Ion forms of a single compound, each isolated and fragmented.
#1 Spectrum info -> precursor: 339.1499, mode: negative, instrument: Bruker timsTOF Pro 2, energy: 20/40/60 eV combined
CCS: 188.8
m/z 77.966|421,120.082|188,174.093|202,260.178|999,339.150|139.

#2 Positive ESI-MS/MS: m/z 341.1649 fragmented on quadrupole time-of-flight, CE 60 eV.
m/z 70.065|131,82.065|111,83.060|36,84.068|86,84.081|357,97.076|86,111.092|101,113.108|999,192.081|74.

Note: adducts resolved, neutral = 340.1572 from 339.1499 as [M-H]-, 340.1576 from 341.1649 as [M+H]+.
Give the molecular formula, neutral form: C15H24N4O3S. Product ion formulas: from the [M-H]- precursor, 260.178 C15H22N3O-; 174.093 C11H12NO-; 120.082 C8H10N-; 77.966 NO2S-. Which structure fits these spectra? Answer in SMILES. Cc1ccc(NC(=O)C(C)N2CCN(S(N)(=O)=O)CC2)cc1C.
